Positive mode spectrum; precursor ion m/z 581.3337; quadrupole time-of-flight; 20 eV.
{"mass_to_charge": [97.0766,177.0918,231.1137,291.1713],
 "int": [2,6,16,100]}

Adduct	[2M+H]+
Formula	C16H22N2O3
Smiles	CC(C)OCc1ccc(C(=O)N2CCNC(=O)CC2)cc1
